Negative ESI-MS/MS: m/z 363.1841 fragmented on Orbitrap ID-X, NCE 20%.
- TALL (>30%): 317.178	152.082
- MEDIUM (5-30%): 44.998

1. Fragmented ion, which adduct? [M+HCOO]-
2. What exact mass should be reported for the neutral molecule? 318.1856
3. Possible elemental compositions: C9H25ClF2N8 (+0.1 ppm), C17H23FN4O (+1.0 ppm), C19H27ClN2 (-1.2 ppm), C14H24F2N4O2 (-2.6 ppm), C15H28FN2O2P (-4.2 ppm); 9 CHNOPSFCl formulas within 5 ppm
4. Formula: C17H23FN4O
5. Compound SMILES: CCCc1cc(C(=O)NCC(c2cccc(F)c2)N(C)C)n[nH]1
